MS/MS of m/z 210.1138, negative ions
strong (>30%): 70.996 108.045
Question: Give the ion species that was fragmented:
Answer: [M-H]-
Question: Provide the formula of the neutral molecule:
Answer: C11H17NO3
Question: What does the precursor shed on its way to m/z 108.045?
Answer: C5H10O2
Question: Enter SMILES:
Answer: O=C(O)C1CC(=O)N(C2CCCCC2)C1
Question: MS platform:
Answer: Orbitrap ID-X
Question: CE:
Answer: 60% (normalized)
